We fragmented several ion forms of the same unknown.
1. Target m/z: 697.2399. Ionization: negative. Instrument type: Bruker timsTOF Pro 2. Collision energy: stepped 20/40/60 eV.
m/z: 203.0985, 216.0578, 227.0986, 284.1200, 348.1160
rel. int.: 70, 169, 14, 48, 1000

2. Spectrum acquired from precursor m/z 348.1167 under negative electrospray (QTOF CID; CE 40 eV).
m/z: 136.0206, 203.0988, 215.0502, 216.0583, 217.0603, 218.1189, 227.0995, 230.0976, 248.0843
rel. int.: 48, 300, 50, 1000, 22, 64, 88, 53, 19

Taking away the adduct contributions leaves 349.1236 from 697.2399 as [2M-H]-, 349.1240 from 348.1167 as [M-H]-.
What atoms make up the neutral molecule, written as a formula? C17H17F2N3O3. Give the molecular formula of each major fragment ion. from the [2M-H]- precursor, 348.1160 C17H16F2N3O3-; 284.1200 C16H15FN3O-; 216.0578 C11H7FN3O-. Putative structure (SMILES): Cn1cc(C(=O)N2CCCC(C(=O)O)C2)c(-c2ccc(F)cc2F)n1.
